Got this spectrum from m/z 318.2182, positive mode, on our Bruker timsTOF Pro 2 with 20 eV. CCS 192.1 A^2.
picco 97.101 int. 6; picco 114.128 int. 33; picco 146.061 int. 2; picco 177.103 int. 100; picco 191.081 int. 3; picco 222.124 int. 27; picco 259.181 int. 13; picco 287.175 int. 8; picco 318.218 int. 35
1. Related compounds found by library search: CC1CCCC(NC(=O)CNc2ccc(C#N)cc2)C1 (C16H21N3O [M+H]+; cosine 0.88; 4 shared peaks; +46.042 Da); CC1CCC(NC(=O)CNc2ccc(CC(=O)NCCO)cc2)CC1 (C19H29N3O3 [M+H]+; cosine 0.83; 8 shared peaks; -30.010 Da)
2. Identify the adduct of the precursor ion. [M+H]+
3. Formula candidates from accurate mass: C18H27N3O2 (+1.9 ppm), C8H25F2N9O2 (+3.1 ppm), C13H28ClN7 (+4.6 ppm); 12 CHNOPSFCl formulas within 10 ppm
4. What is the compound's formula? C18H27N3O2
5. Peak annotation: 287.175 C17H23N2O2+; 259.181 C16H23N2O+; 222.124 C11H16N3O2+; 177.103 C10H13N2O+; 114.128 C7H16N+
6. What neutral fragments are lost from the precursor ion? CH5N (methylamine) to 287.175
7. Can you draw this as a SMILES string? CNC(=O)Cc1ccc(NCC(=O)NC2CCCCC2C)cc1
